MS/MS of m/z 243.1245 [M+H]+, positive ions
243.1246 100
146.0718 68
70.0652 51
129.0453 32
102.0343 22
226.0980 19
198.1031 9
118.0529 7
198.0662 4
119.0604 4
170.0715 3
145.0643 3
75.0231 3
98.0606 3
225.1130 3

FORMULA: C13H14N4O
PRECURSOR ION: C13H15N4O+
NEUTRAL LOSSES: H3N (ammonia) to 226.0980; CH3NO (formamide (or NH3 + CO)) to 198.1031
SMILES: O=C1NCCCC1Nc1cnc2ccccc2n1
INSTRUMENT: Bruker timsTOF Pro 2
COLLISION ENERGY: 20/40/60 eV combined
CCS: 151.9
